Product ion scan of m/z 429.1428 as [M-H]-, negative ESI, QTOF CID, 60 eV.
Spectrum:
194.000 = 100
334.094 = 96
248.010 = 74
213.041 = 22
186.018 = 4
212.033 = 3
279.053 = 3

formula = C18H22ClF3N6O
name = N-[4-chloro-3-(trifluoromethyl)phenyl]-2-{4-[(5-methyl-1H-1,2,4-triazol-3-yl)methyl]piperazin-1-yl}propanamide
smiles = Cc1nc(CN2CCN(C(C)C(=O)Nc3ccc(Cl)c(C(F)(F)F)c3)CC2)n[nH]1
